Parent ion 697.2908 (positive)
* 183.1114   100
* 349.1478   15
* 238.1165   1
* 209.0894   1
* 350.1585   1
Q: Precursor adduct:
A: [2M+H]+
Q: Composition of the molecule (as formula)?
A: C14H19F3N4O3
Q: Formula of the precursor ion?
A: C28H39F6N8O6+
Q: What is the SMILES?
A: CC(N1CCN(C(=O)NCc2ccc(C(N)=O)o2)CC1)C(F)(F)F
Q: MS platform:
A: Bruker timsTOF Pro 2
Q: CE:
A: 40 eV
Q: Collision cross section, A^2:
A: 240.7
